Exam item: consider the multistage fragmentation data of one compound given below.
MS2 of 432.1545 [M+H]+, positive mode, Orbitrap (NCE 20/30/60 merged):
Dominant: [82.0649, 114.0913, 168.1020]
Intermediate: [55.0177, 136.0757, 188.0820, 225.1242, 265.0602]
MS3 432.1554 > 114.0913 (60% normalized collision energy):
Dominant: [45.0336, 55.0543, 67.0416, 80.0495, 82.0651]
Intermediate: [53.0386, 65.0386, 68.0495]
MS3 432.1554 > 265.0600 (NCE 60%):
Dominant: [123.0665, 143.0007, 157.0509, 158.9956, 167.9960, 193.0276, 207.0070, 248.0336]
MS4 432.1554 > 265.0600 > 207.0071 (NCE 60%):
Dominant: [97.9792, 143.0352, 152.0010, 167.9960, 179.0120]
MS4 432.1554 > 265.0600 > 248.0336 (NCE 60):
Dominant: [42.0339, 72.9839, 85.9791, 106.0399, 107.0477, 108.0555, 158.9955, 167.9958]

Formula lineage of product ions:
C19H23ClN7O3+ -(C13H11ClN6O2)-> C6H12NO+
C19H23ClN7O3+ -(C9H13NO2)-> C10H10ClN6O+ -(C2H6N2)-> C8H4ClN4O+
C19H23ClN7O3+ -(C9H13NO2)-> C10H10ClN6O+ -(H3N)-> C10H7ClN5O+
Determine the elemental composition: C19H22ClN7O3
Canonical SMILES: C=CC(=O)N1CC(COc2nc(Nc3cnn(C)c3)nc3[nH]cc(Cl)c23)C(OC)C1
